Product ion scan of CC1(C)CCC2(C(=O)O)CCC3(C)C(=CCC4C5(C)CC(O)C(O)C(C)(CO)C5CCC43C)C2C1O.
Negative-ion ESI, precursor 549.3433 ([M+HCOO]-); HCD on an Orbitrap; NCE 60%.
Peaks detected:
161.0243/84 | 379.2980/36 = C27H39O- | 409.3096/100 = C28H41O2- | 421.3096/85 = C29H41O2- | 457.3306/90 = C29H45O4-
